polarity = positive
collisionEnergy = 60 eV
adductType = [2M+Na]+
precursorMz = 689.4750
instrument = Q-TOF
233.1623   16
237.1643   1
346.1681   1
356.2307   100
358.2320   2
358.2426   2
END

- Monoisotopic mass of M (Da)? 333.2416
- Suggest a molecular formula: C19H31N3O2
- Elemental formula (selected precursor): C38H62N6NaO4+
- Fragment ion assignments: 356.2307 C19H31N3NaO2+, 233.1623 C12H22N2NaO+
- Which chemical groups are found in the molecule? amide; urea
- Please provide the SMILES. CC(=O)N(C1CCC1)C1CCCN(C(=O)NC2C=CCCC2)CC1
- Identity: 4-(N-cyclobutylacetamido)-N-(cyclohex-2-en-1-yl)azepane-1-carboxamide
